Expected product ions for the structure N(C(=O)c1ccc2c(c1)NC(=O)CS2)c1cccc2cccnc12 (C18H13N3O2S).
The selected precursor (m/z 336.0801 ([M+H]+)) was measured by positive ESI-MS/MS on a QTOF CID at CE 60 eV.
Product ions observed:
m/z 122.006 = 100.0 | 164.017 = 15.2 | 192.012 = 9.4 | 94.995 = 6.9 | 136.022 = 3.9 | 128.050 = 3.1 | 109.011 = 2.7 | 78.034 = 2.2.
Ion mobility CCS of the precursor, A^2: 180.6
